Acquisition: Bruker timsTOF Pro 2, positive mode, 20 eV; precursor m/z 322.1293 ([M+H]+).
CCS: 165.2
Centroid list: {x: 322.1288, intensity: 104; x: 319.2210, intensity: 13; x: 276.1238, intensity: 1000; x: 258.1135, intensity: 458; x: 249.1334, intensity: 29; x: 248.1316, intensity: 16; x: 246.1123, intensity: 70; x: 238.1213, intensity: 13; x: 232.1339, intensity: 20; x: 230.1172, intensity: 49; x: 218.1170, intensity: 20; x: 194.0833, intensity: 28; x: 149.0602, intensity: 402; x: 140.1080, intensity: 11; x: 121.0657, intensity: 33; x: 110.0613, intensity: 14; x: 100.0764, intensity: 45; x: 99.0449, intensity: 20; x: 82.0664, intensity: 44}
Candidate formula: C16H19NO6. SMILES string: CC1Oc2ccccc2OC1C(=O)NC1(C(=O)O)CCOCC1. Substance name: 4-(3-methyl-2,3-dihydro-1,4-benzodioxine-2-amido)oxane-4-carboxylic acid.
